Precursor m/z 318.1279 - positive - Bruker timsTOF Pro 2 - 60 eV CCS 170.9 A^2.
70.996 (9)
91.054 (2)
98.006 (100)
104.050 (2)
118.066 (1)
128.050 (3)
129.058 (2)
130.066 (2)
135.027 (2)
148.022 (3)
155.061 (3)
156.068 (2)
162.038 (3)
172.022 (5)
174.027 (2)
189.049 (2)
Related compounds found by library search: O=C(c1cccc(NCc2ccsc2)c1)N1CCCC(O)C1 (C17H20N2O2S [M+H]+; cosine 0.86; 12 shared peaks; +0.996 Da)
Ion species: [M+H]+
Computed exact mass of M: 317.1198
Give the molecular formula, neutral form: C16H19N3O2S
Which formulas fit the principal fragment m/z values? 172.022 C10H6NS+, 155.061 C10H7N2+, 98.006 C4H4NS+
Candidate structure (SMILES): O=C(c1cccc(NCc2cnsc2)c1)N1CCCC(O)C1
